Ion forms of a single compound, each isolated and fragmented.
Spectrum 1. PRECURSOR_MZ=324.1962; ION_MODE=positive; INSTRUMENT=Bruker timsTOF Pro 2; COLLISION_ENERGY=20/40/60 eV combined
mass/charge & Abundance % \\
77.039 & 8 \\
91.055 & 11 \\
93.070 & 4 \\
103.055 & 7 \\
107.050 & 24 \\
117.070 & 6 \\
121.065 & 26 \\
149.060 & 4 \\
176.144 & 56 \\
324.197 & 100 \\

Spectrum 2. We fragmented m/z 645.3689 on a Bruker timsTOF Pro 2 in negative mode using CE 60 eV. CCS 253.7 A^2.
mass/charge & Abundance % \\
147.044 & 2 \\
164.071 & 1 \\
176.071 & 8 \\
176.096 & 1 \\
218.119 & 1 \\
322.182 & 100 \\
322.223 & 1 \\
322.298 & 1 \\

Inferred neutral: 323.1889 from 324.1962 as [M+H]+, 323.1881 from 645.3689 as [2M-H]-
Formula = C21H25NO2
Fragments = from the [M+H]+ precursor, 176.144 C12H18N+; 121.065 C8H9O+; 107.050 C7H7O+; 91.055 C7H7+; 77.039 C6H5+
Smiles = CC1(C)CN(C(=O)CCc2cccc(O)c2)CC1c1ccccc1
